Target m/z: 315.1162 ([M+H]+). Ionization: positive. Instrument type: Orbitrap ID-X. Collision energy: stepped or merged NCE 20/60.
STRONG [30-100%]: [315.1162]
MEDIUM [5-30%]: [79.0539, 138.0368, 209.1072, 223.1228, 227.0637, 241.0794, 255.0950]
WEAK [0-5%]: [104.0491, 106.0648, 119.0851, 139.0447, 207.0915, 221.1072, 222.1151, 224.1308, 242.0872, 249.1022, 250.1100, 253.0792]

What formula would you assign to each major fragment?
255.0950 C15H15N2S+, 241.0794 C14H13N2S+, 227.0637 C13H11N2S+, 209.1072 C14H13N2+, 79.0539 C6H7+
How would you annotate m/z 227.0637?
C13H11N2S+
What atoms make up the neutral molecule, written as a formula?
C17H18N2O2S
What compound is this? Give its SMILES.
COC(=O)CSc1nc(-c2ccccc2)nc2c1CCCC2
Q: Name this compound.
methyl 2-[(2-phenyl-5,6,7,8-tetrahydroquinazolin-4-yl)sulfanyl]acetate
